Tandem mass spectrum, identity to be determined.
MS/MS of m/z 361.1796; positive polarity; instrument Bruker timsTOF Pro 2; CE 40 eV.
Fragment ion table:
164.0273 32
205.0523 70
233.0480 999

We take [M+H]+, so the intact neutral weighs 361.1796 - 1.0073 = 360.1723 Da.
formula_candidates=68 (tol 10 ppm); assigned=C19H25ClN4O; error=+1.8 ppm; rdbe=9
Given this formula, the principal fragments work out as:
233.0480 C12H10ClN2O+, loss of C7H16N2
205.0523 C11H10ClN2+, loss of C8H16N2O
Explained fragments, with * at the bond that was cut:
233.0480 *C(=O)c1ccc(-n2nc(C)c(Cl)c2C)cc1
205.0523 *c1ccc(-n2nc(C)c(Cl)c2C)cc1
Solution: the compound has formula C19H25ClN4O and SMILES CNCC1CCCN(C(=O)c2ccc(-n3nc(C)c(Cl)c3C)cc2)C1.
